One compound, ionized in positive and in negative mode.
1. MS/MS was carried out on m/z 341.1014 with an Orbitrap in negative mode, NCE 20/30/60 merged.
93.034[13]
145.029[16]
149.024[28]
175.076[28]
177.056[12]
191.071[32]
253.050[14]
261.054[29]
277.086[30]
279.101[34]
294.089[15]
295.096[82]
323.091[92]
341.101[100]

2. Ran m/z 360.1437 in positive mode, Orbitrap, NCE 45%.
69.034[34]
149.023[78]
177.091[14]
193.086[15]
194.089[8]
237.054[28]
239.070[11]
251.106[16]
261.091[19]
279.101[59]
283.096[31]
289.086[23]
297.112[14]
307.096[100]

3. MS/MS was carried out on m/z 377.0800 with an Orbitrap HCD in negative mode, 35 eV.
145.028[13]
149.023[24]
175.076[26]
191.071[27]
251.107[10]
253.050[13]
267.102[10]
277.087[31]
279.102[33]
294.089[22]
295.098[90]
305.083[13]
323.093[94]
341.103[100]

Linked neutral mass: 342.1087 from 341.1014 as [M-H]-; 342.1099 from 360.1437 as [M+NH4]+; 342.1106 from 377.0800 as [M+Cl]-
{"formula": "C19H18O6", "fragments": "from the [M+NH4]+ precursor, 307.096 C19H15O4+, 283.096 C17H15O4+, 279.101 C18H15O3+, 237.054 C15H9O3+, 149.023 C8H5O3+", "class": "Benzenoids > Tetralins", "smiles": "CC1CC(=O)C2=C(C1)C1OC1C1(O)C2C(=O)c2cccc(O)c2C1O"}
